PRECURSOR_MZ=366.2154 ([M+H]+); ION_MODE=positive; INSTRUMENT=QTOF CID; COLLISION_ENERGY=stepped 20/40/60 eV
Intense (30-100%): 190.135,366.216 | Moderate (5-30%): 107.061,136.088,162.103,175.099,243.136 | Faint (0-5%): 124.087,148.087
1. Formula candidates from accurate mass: C18H23N9 (+1.3 ppm), C17H27F4N3O (-2.5 ppm), C17H33ClFN3S (+3.7 ppm), C13H29FN7O2P (-6.3 ppm), C14H29ClFN7O (-6.8 ppm); 33 CHNOPSFCl formulas within 10 ppm
2. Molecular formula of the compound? C18H23N9
3. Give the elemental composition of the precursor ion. C18H24N9+
4. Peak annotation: 243.136 C12H15N6+, 190.135 C11H16N3+, 175.099 C9H11N4+, 162.103 C9H12N3+, 136.088 C7H10N3+, 124.087 C6H10N3+, 107.061 C6H7N2+
5. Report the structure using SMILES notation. Cc1cc(N2CCCC(Nc3cc(-n4cccn4)nc(N)n3)C2)nc(C)n1
